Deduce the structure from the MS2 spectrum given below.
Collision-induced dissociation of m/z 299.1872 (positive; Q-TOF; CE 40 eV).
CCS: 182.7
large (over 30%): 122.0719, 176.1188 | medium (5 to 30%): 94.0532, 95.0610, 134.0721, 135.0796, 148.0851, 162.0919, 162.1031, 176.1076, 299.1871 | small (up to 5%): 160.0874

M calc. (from [M+H]+): 299.1872 - 1.0073 = 298.1799 Da
Accurate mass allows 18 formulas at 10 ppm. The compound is C17H22N4O (+1.9 ppm, 9 rings plus double bonds).
Explaining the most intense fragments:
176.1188 C10H14N3+, loss of C7H9NO
135.0796 C9H11O+, loss of C8H12N4
134.0721 C7H8N3+, loss of C10H15NO
122.0719 C6H8N3+, loss of C11H15NO
95.0610 C5H7N2+, loss of C12H16N2O
The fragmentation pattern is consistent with COc1cccc(NC2CCN(c3ccnc(C)n3)CC2)c1, formula C17H22N4O.
